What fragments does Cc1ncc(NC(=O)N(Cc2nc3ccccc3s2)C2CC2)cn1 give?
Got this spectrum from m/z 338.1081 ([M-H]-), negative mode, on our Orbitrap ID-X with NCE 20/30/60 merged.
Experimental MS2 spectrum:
strong [above 30% of base peak]:
134.0064 [C7H4NS-] 203.0641 [C11H11N2S-] 338.1078 [C17H16N5OS-]
medium [5-30%]:
57.9751 255.0703 41.9981 [CNO-] 123.0143 148.0221 [C8H6NS-] 295.1016
weak [below 5%]:
80.0500 [C5H6N-] 108.0562 [C5H6N3-] 176.0533 188.0407 [C10H8N2S-] 175.0329 [C9H7N2S-]
